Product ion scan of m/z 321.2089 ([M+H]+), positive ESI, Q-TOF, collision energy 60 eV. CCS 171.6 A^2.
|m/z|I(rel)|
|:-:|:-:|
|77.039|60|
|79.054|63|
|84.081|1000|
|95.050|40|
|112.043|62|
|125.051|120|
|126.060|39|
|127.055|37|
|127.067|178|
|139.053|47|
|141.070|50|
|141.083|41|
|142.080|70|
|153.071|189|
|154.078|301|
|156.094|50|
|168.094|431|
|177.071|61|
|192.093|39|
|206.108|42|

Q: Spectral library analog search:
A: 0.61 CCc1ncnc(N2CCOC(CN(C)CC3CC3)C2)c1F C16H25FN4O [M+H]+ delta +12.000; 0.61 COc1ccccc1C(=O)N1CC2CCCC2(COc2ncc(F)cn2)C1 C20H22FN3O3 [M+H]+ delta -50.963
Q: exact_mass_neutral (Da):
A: 320.2012
Q: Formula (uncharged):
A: C17H25FN4O
Q: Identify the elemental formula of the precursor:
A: C17H26FN4O+
Q: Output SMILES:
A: C1CCCN1CC12COCC1CN(c1ncnc(CC)c1F)C2
